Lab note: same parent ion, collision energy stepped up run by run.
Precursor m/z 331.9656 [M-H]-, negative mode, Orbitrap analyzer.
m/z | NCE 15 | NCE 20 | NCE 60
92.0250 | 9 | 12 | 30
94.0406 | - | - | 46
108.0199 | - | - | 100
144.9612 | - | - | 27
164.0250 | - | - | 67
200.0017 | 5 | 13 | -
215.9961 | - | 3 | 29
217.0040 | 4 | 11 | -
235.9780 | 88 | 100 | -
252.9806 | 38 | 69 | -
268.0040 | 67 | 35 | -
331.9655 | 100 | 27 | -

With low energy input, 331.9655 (C11H8Cl2N3O3S-) is the prominent product ion; with high energy input, 108.0199 (C4H2N3O-) is.
Q: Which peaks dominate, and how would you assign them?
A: 144.9612 C6H3Cl2-; 108.0199 C4H2N3O-; 94.0406 C4H4N3-; 92.0250 C4H2N3-
Q: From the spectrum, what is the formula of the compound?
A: C11H9Cl2N3O3S
Q: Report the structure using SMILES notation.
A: c1ccc(Cl)c(Cl)c1S(=O)(=O)Nc1nccnc1OC
